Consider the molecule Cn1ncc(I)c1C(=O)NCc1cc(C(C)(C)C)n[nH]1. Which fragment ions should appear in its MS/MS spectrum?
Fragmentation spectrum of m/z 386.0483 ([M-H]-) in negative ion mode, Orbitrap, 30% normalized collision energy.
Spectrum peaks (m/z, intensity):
(41.9979 100) / (123.0918 3) / (126.9040 8) / (150.1024 2) / (178.0971 3) / (179.9302 5) / (206.9409 12) / (249.9465 18)
